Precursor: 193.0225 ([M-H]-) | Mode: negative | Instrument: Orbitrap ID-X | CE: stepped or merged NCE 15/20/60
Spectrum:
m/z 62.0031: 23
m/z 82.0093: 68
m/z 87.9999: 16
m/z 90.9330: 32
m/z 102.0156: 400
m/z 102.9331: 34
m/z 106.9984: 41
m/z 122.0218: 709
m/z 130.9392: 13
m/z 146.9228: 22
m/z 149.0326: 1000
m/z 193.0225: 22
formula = C6H5F3N2O2
smiles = FC(F)(F)c1cnn(C)c1C(=O)O
